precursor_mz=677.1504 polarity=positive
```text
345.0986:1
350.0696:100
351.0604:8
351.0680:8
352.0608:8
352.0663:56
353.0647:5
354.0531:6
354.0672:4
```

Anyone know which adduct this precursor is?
[2M+Na]+
Formula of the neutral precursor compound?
C16H19Cl2NO2
MS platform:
Bruker timsTOF Pro 2
Which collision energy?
40 eV
Collision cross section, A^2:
264.7
